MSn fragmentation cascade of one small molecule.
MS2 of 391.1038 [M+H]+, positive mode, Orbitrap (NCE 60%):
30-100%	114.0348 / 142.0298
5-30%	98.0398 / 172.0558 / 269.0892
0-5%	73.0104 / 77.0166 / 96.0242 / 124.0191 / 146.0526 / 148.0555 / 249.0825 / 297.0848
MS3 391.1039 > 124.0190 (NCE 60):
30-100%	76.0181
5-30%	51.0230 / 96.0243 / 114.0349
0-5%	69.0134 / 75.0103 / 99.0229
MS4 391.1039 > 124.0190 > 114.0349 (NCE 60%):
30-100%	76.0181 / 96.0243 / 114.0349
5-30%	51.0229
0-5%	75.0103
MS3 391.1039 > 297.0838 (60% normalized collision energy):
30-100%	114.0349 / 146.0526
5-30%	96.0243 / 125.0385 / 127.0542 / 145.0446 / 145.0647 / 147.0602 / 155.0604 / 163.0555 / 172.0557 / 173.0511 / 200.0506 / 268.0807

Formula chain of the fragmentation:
C18H17F2N4O2S+ -(C12H14FN3OS)-> C6H3FNO+
C18H17F2N4O2S+ -(CH6N2OS)-> C17H11F2N2O+
Provide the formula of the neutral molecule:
C18H16F2N4O2S
Suggested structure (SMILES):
NC1=NC2(c3cc(NC(=O)c4ccc(F)cn4)ccc3F)COCC2CS1
